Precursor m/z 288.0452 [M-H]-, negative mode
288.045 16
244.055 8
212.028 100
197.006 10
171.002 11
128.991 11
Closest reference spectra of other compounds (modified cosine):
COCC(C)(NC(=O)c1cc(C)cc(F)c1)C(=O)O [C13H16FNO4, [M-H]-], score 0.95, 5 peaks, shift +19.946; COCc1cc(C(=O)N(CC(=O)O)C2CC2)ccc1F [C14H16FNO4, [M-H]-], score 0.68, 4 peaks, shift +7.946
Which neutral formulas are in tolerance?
C7H17Cl2N5OS (-2.1 ppm), C12H13ClFNO4 (+2.6 ppm), C9H10F2N5O2P (-5.3 ppm), C8H17FNO5PS (-8.4 ppm); 50 CHNOPSFCl formulas within 10 ppm
Q: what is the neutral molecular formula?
C12H13ClFNO4
Precursor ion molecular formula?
C12H12ClFNO4-
Interpreted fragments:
244.055 C11H12ClFNO2-; 212.028 C10H8ClFNO-; 128.991 C6H3ClF-
Suggested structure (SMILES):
COCC(C)(NC(=O)c1ccc(Cl)c(F)c1)C(=O)O
Which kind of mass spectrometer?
Bruker timsTOF Pro 2
Which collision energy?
20 eV
